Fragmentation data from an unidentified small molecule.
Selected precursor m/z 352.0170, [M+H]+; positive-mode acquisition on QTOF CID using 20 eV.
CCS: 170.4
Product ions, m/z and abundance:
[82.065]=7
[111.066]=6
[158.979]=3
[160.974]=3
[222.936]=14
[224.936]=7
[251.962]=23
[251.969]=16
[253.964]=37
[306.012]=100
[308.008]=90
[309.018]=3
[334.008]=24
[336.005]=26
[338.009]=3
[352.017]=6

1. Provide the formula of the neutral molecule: C13H15Cl2NO4S
2. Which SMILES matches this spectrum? Cc1cc(Cl)c(Cl)cc1S(=O)(=O)N1CCC(C(=O)O)CC1
